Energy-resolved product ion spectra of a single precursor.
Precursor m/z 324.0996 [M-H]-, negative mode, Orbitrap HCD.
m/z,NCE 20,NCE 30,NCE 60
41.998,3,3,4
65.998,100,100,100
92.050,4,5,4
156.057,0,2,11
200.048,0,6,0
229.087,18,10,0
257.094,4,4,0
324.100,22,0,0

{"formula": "C17H15N3O4", "smiles": "CCOC(=O)c1ccc(-c2ccc(C=NNC(=O)CC#N)o2)cc1"}
